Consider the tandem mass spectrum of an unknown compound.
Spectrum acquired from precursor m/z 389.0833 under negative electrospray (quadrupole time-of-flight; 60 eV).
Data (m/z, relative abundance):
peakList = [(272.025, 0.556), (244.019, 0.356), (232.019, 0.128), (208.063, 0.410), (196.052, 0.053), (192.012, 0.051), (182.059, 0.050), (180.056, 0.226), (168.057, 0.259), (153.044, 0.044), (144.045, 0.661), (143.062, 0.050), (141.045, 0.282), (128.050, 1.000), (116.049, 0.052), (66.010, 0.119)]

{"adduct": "[M-H]-", "neutral_mass": "390.0899", "precursor_ion": "C19H13N6O2S-", "fragments": "272.025 C11H6N5O2S-, 168.057 C10H6N3-, 66.010 C2N3-", "formula": "C19H14N6O2S", "rdbe": "16", "name": "N-{1-[(4-cyanophenyl)methyl]-1H-1,2,4-triazol-3-yl}quinoline-8-sulfonamide", "smiles": "c1ccc2cccnc2c1S(=O)(=O)Nc1ncn(Cc2ccc(C#N)cc2)n1"}
